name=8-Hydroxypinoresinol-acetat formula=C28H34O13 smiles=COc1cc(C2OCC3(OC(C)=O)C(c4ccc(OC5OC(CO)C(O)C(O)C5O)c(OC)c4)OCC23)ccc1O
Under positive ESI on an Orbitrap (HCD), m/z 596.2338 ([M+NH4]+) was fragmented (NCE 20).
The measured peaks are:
137.0601	6	C8H9O2+
151.0393	5	C8H7O3+
153.0547	3	C8H9O3+
180.0871	3
187.0758	9	C12H11O2+
189.0913	4	C12H13O2+
203.0708	8	C12H11O3+
205.0864	15	C12H13O3+
233.0814	100	C13H13O4+
293.1030	4	C15H17O6+
311.1284	5	C19H19O4+
321.1126	4	C20H17O4+
327.1235	9	C19H19O5+
329.1388	3	C19H21O5+
339.1232	17	C20H19O5+
357.1336	36	C20H21O6+
